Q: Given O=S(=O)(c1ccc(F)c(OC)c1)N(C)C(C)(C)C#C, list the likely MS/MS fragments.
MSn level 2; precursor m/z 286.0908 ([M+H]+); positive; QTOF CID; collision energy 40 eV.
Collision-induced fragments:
- 173.0076 50
- 153.0464 108
- 145.0135 23
- 143.0501 39
- 125.0404 773
- 123.0349 23
- 113.0844 49
- 110.0169 281
- 98.0600 37
- 97.0897 45
- 97.0455 133
- 96.0816 103
- 95.0297 483
- 84.0808 84
- 82.0656 1000
- 81.0579 44
- 80.0497 47
- 77.0391 292
- 75.0240 65
- 67.0422 23
Collision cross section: 163.9
